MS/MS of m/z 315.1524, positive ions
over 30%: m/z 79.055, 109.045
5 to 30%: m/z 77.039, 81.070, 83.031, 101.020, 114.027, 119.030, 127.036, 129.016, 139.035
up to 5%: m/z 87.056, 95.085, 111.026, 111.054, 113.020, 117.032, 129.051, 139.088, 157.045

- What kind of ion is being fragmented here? [M+H]+
- Possible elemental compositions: C10H18N8O4 (+0.1 ppm), C8H20F2N8OS (+0.8 ppm), C16H24FO3P (+1.3 ppm), C15H20F2N2O3 (+2.9 ppm), C15H20F6 (-5.7 ppm); 40 CHNOPSFCl formulas within 10 ppm
- What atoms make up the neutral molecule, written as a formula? C15H20F2N2O3
- What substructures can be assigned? alcohol, urea, benzene ring, aryl fluoride
- What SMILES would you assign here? c1(OCCNC(=O)NCCC2(O)CCC2)ccc(F)cc1F
- Instrument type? Bruker timsTOF Pro 2
- Collision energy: 60 eV
- CCS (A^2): 170.8
